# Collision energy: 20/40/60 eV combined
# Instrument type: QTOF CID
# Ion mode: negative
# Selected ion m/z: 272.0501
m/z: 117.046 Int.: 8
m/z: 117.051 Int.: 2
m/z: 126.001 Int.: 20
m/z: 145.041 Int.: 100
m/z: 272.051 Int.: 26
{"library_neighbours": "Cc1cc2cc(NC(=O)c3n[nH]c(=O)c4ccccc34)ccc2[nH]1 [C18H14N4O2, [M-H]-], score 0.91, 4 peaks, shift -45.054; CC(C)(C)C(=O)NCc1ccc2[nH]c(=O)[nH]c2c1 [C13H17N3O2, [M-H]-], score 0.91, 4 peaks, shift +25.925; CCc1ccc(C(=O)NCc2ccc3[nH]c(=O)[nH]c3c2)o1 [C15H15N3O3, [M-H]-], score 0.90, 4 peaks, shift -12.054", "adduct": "[M-H]-", "neutral_mass": "273.0572", "candidate_formulas": "C13H11N3O2S (+0.7 ppm), C7H14Cl2FN5O (+5.2 ppm), C15H12ClNO2 (+6.3 ppm); 33 CHNOPSFCl formulas within 10 ppm", "formula": "C13H11N3O2S", "fragments": "145.041 C8H5N2O-, 126.001 C5H4NOS-, 117.046 C7H5N2-", "name": "N-[(2-oxo-2,3-dihydro-1H-1,3-benzodiazol-5-yl)methyl]thiophene-2-carboxamide", "smiles": "O=C(NCc1ccc2[nH]c(=O)[nH]c2c1)c1cccs1"}
